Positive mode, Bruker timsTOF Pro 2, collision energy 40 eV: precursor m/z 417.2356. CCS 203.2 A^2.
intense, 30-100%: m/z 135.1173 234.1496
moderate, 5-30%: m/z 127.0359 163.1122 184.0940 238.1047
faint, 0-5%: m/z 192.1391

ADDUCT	[M+H]+
NEUTRAL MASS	416.2275
FORMULA	C24H30F2N2O2
RDBE	10
GROUPS	amide; benzene ring; aryl fluoride
SMILES	O=C(CCNC(=O)C12CC3CC(CC(C3)C1)C2)N(Cc1c(F)cccc1F)C1CC1
